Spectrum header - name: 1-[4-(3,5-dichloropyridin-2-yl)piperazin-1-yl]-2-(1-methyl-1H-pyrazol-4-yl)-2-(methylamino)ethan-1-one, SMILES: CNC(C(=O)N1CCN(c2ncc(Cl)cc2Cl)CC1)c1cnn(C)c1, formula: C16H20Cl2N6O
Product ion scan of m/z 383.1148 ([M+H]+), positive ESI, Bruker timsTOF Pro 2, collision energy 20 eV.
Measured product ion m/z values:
mz <- c(95.0608, 229.0170, 230.0248, 324.0783, 352.0729)
h <- c(0.035, 0.069, 0.580, 0.159, 1.000)
ann <- c("C5H7N2+", NA, "C9H10Cl2N3+", "C14H16Cl2N5+", "C15H16Cl2N5O+")
CCS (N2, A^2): 194.6
